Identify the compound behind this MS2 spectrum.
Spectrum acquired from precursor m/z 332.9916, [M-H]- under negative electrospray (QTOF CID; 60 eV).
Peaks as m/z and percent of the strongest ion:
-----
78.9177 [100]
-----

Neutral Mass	333.9987
Precursor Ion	C11H14BrN2O3S-
Fragments	78.9177 Br-
Diagnostic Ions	78.9177 = bromide
Formula	C11H15BrN2O3S
Rdbe	5
Groups	amide; tertiary amine; morpholine; thiophene; aryl bromide
Smiles	N1(C(C(=O)NOC)c2cc(Br)cs2)CCOCC1
